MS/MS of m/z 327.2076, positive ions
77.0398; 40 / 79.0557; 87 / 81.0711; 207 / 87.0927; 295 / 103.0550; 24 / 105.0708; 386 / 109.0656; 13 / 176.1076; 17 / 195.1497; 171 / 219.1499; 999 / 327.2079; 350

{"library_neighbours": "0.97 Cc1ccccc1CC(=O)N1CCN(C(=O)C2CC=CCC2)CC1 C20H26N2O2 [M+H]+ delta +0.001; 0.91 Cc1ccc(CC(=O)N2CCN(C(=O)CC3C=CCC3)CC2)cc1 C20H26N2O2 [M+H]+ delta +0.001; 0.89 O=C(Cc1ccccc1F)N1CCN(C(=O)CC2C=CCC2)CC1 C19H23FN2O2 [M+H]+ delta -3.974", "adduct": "[M+H]+", "formula": "C20H26N2O2", "precursor_ion": "C20H27N2O2+", "diagnostic_ions": "77.0398 = phenyl", "smiles": "Cc1ccc(CC(=O)N2CCN(C(=O)C3CC=CCC3)CC2)cc1", "name": "1-[4-(cyclohex-3-ene-1-carbonyl)piperazin-1-yl]-2-(4-methylphenyl)ethan-1-one", "instrument": "Bruker timsTOF Pro 2", "collision_energy": "20/40/60 eV combined", "ccs": "182.1"}
